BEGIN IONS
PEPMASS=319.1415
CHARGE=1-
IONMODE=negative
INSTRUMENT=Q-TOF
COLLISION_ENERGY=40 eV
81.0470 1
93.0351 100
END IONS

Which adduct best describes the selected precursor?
[M+HCOO]-
Molecular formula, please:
C14H18N4O2
Main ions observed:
93.0351 C6H5O-
Identify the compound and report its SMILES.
Cn1nccc1CNC(=O)NCCOc1ccccc1
